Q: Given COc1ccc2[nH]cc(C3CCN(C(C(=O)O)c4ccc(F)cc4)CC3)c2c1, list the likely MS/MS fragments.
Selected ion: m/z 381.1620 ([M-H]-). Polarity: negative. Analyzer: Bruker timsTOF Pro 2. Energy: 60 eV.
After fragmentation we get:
(131.0381 0.077) (132.0452 0.166) (144.0447 0.319) (157.0526 0.864) (158.0616 1.000) (170.0857 0.131) (172.0771 0.091) (187.1070 0.061) (212.0914 0.105) (212.0956 0.083)
